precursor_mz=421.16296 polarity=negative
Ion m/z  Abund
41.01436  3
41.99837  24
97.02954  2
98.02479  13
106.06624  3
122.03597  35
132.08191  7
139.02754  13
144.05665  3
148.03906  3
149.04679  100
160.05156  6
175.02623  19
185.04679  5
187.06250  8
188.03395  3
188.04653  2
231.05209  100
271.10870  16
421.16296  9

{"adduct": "[M-H]-", "candidate_formulas": "C21H22N6O4 (0.0 ppm), C11H26ClF3N10S (-0.2 ppm), C18H31FN2O4S2 (-1.6 ppm), C15H23N10O3P (+2.4 ppm), C11H29ClFN8O4P (-4.6 ppm); 89 CHNOPSFCl formulas within 5 ppm", "formula": "C21H22N6O4", "groups": "amide; lactam; benzene ring; pyridine; piperazine; imidazole", "smiles": "Cc1ccc(N2CCN(C(=O)CCC(=O)Nc3ccc4[nH]c(=O)[nH]c4n3)CC2=O)cc1", "instrument": "Orbitrap ID-X, MSn scans merged into one pseudo-MS2", "collision_energy": "merged NCE 20/30/40/60"}
